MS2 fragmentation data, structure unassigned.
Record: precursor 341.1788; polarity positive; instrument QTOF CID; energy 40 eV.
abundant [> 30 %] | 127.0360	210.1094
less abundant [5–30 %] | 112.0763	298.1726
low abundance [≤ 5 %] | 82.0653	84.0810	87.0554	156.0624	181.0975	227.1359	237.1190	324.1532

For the [M+H]+ case the neutral comes to 341.1788 - 1.0073 = 340.1715 Da.
43 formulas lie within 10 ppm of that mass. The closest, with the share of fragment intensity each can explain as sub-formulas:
C11H28N6O2S2 0.0 ppm, 99%
C16H22F2N4O2 +1.3 ppm, 100%
C11H20N10O3 -1.4 ppm, 100%
C13H29ClN4O2S +4.6 ppm, 99%
C12H29N4O3PS +5.1 ppm, 99%
Explained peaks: C16H22F2N4O2 ties C11H20N10O3. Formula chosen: C16H22F2N4O2 (+1.3 ppm, RDBE 7).
The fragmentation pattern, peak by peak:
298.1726 C15H22F2N3O+, loss of isocyanic acid (CHNO)
237.1190 C13H15F2N2+, loss of C3H8N2O2
210.1094 C12H14F2N+, loss of C4H9N3O2
127.0360 C7H5F2+, loss of C9H18N4O2
112.0763 C6H10NO+, loss of C10H13F2N3O
84.0810 C5H10N+, loss of C11H13F2N3O2; tetrahydropyridinium (piperidine type)
Which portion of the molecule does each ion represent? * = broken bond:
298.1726 *NC(C)C(=O)NC1CCCN(Cc2c(F)cccc2F)C1
210.1094 *C1CCCN(Cc2c(F)cccc2F)C1
127.0360 *Cc1c(F)cccc1F
84.0810 *C1CCCN(*)C1
Final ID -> CC(NC(N)=O)C(=O)NC1CCCN(Cc2c(F)cccc2F)C1 | C16H22F2N4O2
